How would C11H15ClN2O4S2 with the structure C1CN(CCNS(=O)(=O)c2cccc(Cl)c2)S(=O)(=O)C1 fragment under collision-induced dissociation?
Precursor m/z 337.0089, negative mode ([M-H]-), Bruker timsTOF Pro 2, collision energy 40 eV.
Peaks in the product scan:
<pre>
- 64.971; 7 (HO2S-)
- 91.981; 48 (CH2NO2S-)
- 120.012; 100 (C3H6NO2S-)
- 174.962; 16 (C6H4ClO2S-)
- 189.973; 15 (C6H5ClNO2S-)
- 245.016; 24 (C9H10ClN2O2S-)
</pre>
Collision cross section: 170.8
